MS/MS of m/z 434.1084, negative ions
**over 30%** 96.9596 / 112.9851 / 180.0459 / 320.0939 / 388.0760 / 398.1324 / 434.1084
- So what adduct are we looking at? [M+Cl]-
- From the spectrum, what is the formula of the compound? C21H19F2N3O3
- Parent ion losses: ClH (hydrogen chloride) to 398.1324
- Contained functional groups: alcohol; urea; benzene ring; pyridine; aryl fluoride
- Canonical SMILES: O=C(NCc1ccc(Oc2cccnc2)c(F)c1)NCC(O)c1ccc(F)cc1
- MS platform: Orbitrap ID-X
- CE: NCE 20
